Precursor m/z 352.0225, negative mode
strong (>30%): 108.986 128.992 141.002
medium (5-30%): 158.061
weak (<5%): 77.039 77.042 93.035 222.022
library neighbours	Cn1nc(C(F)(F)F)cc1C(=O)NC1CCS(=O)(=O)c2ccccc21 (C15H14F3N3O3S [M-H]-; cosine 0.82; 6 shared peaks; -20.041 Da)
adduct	[M-H]-
neutral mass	353.0289
formula	C16H13ClFNO3S
fragments	141.002 C6H5O2S-, 128.992 C6H3ClF-, 108.986 C6H2Cl-
rdbe	10
smiles	O=C(NC1CCS(=O)(=O)c2ccccc21)c1ccc(Cl)cc1F
instrument	Bruker timsTOF Pro 2
collision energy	40 eV
ccs	178.0
